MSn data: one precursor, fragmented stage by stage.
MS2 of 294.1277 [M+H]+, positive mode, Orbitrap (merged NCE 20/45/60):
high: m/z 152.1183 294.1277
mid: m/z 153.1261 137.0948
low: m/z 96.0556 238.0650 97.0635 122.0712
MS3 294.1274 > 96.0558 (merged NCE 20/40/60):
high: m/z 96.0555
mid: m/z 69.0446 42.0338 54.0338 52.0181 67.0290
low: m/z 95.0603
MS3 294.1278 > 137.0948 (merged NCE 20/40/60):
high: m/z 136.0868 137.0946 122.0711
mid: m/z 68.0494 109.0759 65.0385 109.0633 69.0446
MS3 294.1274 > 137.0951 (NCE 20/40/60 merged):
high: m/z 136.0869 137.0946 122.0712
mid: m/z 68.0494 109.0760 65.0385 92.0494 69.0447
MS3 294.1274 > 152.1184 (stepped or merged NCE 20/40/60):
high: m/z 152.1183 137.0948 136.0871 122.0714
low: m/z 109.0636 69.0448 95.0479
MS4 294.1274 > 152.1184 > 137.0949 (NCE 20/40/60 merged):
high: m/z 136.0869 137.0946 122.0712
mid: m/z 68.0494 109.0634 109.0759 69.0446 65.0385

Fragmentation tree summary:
C14H20N3O2S+ -(C10H14O2S)-> C4H6N3+
C14H20N3O2S+ -(C7H9O2S)-> C7H11N3+
C14H20N3O2S+ -(C7H9O2S)-> C7H11N3+
C14H20N3O2S+ -(C6H6O2S)-> C8H14N3+ -(CH3)-> C7H11N3+
- Give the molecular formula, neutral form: C14H19N3O2S
- Top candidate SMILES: Cn1nc(C(C)(C)C)cc1NS(=O)(=O)c1ccccc1
